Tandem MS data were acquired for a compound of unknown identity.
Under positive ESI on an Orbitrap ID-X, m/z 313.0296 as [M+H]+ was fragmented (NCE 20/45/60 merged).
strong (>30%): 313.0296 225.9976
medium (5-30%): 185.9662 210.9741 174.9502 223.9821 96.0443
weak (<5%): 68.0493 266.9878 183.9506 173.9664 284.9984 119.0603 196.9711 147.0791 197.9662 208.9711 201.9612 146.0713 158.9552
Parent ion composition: C11H14BrN4O2+
Assigned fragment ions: 225.9976 C8H9BrN3+, 223.9821 C8H7BrN3+, 185.9662 C5H5BrN3+, 96.0443 C5H6NO+, 68.0493 C4H6N+
Lost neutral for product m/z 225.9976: C3H5NO2
From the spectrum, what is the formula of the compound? C11H13BrN4O2
Output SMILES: O=C1OCCN1C1CCN(c2ncc(Br)cn2)C1
